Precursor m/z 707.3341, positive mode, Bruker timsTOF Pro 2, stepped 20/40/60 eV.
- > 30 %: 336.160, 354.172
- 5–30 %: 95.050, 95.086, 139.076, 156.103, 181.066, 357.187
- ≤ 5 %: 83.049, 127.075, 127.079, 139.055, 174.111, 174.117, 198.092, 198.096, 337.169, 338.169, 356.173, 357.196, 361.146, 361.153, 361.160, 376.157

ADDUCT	[2M+H]+
FORMULA	C18H24FNO5
SMILES	COc1ccc(CCC(=O)NCC(C(=O)O)C2CCOCC2)cc1F
